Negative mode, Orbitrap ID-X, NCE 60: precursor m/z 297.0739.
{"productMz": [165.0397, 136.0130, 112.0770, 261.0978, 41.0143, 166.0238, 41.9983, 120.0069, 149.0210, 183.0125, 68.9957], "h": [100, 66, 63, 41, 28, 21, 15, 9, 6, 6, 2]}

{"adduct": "[M+Cl]-", "neutral_mass": "262.1041", "precursor_ion": "C10H13ClF3N4O-", "fragments": "261.0978 C10H12F3N4O-, 183.0125 C6HF2N4O-, 165.0397 C4H4F3N4-, 136.0130 C3HF3N3-, 112.0770 C6H10NO-, 41.9983 CNO-", "neutral_losses": "ClH (hydrogen chloride) to 261.0978", "diagnostic_ions": "41.9983 = cyanate", "formula": "C10H13F3N4O", "rdbe": "5", "groups": "amide, trifluoromethyl", "smiles": "O=C(NCc1nc(C(F)(F)F)n[nH]1)C1CCCC1"}
